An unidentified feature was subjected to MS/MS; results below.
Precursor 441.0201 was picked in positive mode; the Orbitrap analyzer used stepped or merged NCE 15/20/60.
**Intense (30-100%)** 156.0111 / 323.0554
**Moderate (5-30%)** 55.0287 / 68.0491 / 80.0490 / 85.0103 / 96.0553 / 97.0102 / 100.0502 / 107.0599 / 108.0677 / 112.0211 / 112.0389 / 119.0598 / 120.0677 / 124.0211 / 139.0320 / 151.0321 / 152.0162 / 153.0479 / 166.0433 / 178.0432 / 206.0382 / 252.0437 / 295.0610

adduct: [M+H]+
formula: C13H12N8O4S3
groups: carboxylic acid, amide, lactam, thioether
smiles: O=C(Cn1cnnn1)NC1C(=O)N2C(C(=O)O)=C(CSc3nncs3)CSC12
name: Ceftezole
